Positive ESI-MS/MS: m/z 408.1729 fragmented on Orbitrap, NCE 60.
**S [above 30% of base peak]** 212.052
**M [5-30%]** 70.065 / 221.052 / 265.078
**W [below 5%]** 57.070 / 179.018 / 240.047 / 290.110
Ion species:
[M+H]+
Based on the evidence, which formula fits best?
C20H23F2N3O4
Groups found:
amide, methoxy, carbamate, benzene ring, pyridine, piperazine, aryl fluoride
Structure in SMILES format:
COc1cc(C(=O)N2CCN(C(=O)OC(C)(C)C)CC2)nc2c(F)cc(F)cc12
